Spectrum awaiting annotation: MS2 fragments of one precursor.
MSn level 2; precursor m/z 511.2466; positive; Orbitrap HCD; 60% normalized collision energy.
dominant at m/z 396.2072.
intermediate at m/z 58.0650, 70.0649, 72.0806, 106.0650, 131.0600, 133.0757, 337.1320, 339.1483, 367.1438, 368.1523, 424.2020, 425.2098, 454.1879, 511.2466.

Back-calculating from [M+H]+, 511.2466 - 1.0073 yields a neutral mass of 510.2393 Da.
Against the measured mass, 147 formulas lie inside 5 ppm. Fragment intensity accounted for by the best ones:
C19H39N6O6PS +0.8 ppm, 93%
C17H34N8O10 -0.9 ppm, 97%
C29H30N6O3 +2.7 ppm, 100%
With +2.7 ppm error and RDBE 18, C29H30N6O3 fits the fragments better than the alternatives.
The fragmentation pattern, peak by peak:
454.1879 C26H24N5O3+, loss of C3H7N
72.0806 C4H10N+, loss of C25H21N5O3
70.0649 C4H8N+, loss of C25H23N5O3
58.0650 C3H8N+, loss of C26H23N5O3
Assigned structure C1CN(c2ccc3nc(-c4ccc5nc(-c6cccc(OCCCC(=O)O)c6)[nH]c5c4)[nH]c3c2)CCN1C; molecular formula C29H30N6O3.
